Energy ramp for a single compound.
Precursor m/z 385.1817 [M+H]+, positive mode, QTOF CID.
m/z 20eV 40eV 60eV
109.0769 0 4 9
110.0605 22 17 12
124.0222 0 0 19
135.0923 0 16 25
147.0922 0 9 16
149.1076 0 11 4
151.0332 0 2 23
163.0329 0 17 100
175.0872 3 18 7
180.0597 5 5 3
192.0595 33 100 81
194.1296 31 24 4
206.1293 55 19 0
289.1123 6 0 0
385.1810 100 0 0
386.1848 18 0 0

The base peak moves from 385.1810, C19H25N6OS+, at the lowest energy to 163.0329, C8H7N2S+, at the highest.
1. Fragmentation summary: 206.1293 C11H16N3O+, 194.1296 C10H16N3O+, 192.0595 C9H10N3S+, 175.0872 C10H11N2O+, 163.0329 C8H7N2S+, 151.0332 C7H7N2S+, 149.1076 C9H13N2+, 147.0922 C9H11N2+
2. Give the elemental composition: C19H24N6OS
3. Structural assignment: Cc1nc(NCC2CC(=O)N(C)C2c2cnn(C)c2C)c2c(C)csc2n1
